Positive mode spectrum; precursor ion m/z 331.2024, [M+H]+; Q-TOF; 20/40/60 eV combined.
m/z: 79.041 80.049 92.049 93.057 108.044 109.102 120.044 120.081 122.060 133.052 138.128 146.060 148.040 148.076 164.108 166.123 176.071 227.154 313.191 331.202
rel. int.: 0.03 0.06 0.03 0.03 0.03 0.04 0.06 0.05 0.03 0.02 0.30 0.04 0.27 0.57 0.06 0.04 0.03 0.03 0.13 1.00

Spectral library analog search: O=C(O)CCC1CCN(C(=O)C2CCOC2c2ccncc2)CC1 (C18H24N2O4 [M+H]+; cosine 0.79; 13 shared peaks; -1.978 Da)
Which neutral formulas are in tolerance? C19H26N2O3 (+2.4 ppm), C9H27FN8O2S (-3.2 ppm), C16H30ClF3O (+4.2 ppm), C13H27N6O2P (+5.5 ppm); 26 CHNOPSFCl formulas within 10 ppm
Based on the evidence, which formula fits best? C19H26N2O3
What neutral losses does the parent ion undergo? H2O (water) to 313.191
What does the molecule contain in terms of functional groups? amide, alcohol, pyridine, piperidine
SMILES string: O=C(C1CCOC1c1ccncc1)N1CCC2(O)CCCCC2C1
